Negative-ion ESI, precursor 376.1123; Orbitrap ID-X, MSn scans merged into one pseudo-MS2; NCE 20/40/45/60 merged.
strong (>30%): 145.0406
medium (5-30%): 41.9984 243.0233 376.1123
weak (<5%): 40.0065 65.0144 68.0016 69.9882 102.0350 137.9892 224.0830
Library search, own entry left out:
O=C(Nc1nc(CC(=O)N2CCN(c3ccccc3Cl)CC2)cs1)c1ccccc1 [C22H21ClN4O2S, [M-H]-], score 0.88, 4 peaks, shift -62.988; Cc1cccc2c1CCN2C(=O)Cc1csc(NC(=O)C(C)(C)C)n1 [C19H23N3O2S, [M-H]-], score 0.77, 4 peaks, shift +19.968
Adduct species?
[M-H]-
Formula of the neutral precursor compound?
C21H19N3O2S
Elemental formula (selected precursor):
C21H18N3O2S-
Substructure-indicative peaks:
41.9984 = cyanate
Which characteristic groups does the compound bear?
amide; benzene ring; thiazole
Which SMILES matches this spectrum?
O=C(Nc1nc(CC(=O)N2CCCc3ccccc32)cs1)c1ccccc1
